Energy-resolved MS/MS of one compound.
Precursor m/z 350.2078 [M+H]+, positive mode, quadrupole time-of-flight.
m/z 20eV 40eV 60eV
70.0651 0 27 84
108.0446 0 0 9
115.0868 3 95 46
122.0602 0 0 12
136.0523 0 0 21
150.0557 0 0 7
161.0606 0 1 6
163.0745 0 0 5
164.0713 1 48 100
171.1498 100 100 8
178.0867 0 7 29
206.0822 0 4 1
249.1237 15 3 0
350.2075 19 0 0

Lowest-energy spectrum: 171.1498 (C9H19N2O+) on top. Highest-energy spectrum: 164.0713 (C9H10NO2+) on top.
1. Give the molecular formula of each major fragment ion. 249.1237 C13H17N2O3+, 178.0867 C10H12NO2+, 171.1498 C9H19N2O+, 164.0713 C9H10NO2+, 136.0523 C6H6N3O+, 122.0602 C7H8NO+, 115.0868 C5H11N2O+, 70.0651 C4H8N+
2. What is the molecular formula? C18H27N3O4
3. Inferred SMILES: CC(C(=O)Nc1ccc2c(c1)OCCO2)N(C)CC(=O)NC(C)(C)C
